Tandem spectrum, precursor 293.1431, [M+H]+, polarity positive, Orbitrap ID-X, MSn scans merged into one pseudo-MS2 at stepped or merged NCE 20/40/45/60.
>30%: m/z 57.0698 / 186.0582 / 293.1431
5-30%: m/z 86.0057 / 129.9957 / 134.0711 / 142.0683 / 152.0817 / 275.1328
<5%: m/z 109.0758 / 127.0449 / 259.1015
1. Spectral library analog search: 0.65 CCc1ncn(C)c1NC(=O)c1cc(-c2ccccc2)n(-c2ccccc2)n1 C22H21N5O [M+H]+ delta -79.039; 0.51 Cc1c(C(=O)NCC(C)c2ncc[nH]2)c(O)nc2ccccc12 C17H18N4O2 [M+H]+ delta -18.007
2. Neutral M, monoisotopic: 292.1358
3. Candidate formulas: C14H20N4OS (+0.1 ppm), C14H26ClO2P (-0.2 ppm), C13H22ClFN2O2 (+1.5 ppm), C11H21FN4O2S (-3.8 ppm), C13H24O5S (+4.7 ppm); 11 CHNOPSFCl formulas within 5 ppm
4. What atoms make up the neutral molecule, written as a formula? C14H20N4OS
5. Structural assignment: CCc1nn(C)cc1NC(=O)c1csc(C(C)(C)C)n1
6. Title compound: 2-tert-butyl-N-(3-ethyl-1-methyl-1H-pyrazol-4-yl)-1,3-thiazole-4-carboxamide
